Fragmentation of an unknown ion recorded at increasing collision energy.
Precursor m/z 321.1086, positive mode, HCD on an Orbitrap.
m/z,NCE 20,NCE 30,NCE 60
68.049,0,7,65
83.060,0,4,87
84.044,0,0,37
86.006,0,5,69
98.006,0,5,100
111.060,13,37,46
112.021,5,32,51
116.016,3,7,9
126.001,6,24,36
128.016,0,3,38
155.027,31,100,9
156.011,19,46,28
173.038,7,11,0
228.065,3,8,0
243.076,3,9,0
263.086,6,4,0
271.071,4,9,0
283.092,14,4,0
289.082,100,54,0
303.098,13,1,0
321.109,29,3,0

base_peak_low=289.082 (C12H15F2N2O2S+); base_peak_high=98.006 (C4H4NS+)
1. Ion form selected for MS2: [M+H]+
2. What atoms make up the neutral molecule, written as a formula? C13H18F2N2O3S
3. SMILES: N(CC1(O)CCC(F)(F)CC1)C(=O)c1cnc(COC)s1
